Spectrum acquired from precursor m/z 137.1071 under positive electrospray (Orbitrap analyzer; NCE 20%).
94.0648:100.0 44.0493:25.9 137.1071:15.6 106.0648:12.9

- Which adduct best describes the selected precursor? [M+H]+
- Possible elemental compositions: C8H12N2 (-1.7 ppm)
- From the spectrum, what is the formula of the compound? C8H12N2
- What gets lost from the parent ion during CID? CH5N (methylamine) to 106.0648
- Enter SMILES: CNCCc1ccccn1
- Substance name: betahistine
- Organisms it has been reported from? Caenorhabditis elegans
